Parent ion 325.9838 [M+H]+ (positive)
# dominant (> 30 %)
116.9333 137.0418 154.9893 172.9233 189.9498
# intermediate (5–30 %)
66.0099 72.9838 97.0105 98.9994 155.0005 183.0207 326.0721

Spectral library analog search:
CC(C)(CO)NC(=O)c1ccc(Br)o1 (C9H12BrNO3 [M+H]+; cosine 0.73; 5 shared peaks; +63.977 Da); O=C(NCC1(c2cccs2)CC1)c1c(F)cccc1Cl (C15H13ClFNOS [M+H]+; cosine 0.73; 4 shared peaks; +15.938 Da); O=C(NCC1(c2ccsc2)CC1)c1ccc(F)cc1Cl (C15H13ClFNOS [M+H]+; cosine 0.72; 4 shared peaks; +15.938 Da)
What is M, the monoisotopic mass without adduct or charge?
324.9772
So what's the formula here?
C13H12BrNO2S
What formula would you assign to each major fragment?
189.9498 C5H5BrNO2+; 172.9233 C5H2BrO2+; 116.9333 C3H2Br+
Structure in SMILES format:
O=C(NCC1(c2ccsc2)CC1)c1ccc(Br)o1
Instrument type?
Orbitrap ID-X, MSn scans merged into one pseudo-MS2
Which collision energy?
NCE 20/30/40/60 merged
